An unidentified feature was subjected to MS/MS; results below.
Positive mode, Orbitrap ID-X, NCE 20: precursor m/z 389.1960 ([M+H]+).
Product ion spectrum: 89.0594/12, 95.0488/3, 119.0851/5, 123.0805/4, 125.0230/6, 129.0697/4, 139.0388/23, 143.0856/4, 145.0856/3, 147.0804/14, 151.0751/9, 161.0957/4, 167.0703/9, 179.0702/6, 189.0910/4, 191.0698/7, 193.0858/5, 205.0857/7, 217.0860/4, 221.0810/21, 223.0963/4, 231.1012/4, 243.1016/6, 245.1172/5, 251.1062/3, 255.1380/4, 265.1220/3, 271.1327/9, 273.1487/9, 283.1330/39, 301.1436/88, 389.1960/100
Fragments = 301.1436 C18H21O4+; 283.1330 C18H19O3+; 147.0804 C10H11O+; 139.0388 C7H7O3+; 89.0594 C4H9O2+
Neutral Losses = C4H8O2 (C4H8O2) to 301.1436
Formula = C22H28O6
Rdbe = 9
Class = Pyrans / Pyranones and derivatives
Groups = alcohol; methoxy
Smiles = COc1cc(=O)oc(C=CC=CC=CC=CC2(C)OC(C)C(C)(O)C2O)c1C
Name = 7-desmethylcitreoviridin
Reported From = Aspergillus terreus
